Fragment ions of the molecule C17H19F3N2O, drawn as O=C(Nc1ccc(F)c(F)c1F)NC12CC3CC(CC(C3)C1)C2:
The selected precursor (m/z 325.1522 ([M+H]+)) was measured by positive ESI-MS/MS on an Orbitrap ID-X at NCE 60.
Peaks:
mz: [135.1168,67.0541,93.0698,107.0854,79.0541,81.0697,148.0369,69.0697,91.0541,128.0306,95.0490,191.0434]
intensity: [1.00,0.56,0.54,0.33,0.30,0.11,0.10,0.05,0.04,0.04,0.03,0.03]
